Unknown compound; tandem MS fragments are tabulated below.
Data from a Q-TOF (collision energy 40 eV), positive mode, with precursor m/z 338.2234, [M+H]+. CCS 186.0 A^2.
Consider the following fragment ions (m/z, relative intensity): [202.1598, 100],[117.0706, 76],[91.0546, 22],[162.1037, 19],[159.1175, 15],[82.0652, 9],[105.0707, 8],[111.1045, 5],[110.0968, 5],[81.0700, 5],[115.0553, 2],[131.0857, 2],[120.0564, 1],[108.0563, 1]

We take [M+H]+, so the intact neutral weighs 338.2234 - 1.0073 = 337.2161 Da.
17 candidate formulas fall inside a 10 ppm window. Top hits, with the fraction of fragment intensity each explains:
C18H28FN3O2 -1.3 ppm, 100%
C21H27N3O +2.1 ppm, 100%
C19H32NO2P -2.8 ppm, 99%
C14H24FN9 +6.7 ppm, 100%
C18H31N3OS -7.9 ppm, 100%
The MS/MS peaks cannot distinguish C21H27N3O from C14H24FN9. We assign C21H27N3O (+2.1 ppm error, RDBE 10).
So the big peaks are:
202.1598 C14H20N+, loss of C7H8N2O
162.1037 C9H12N3+, loss of C12H16O
159.1175 C12H15+, loss of C9H13N3O
117.0706 C9H9+, loss of C12H19N3O
105.0707 C8H9+, loss of C13H19N3O
91.0546 C7H7+, loss of C14H21N3O; benzyl/tropylium
82.0652 C5H8N+, loss of C16H20N2O
Suggested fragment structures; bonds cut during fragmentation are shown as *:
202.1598 *CN1CCC(c2ccccc2)C(CC)C1
117.0706 *CCC(*)c1ccccc1
105.0707 *CC(*)c1ccccc1
91.0546 *C(*)c1ccccc1
Thus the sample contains 2-(3-ethyl-4-phenylpiperidin-1-yl)-N-[(pyridin-3-yl)methyl]acetamide (C21H27N3O), drawn as CCC1CN(CC(=O)NCc2cccnc2)CCC1c1ccccc1.
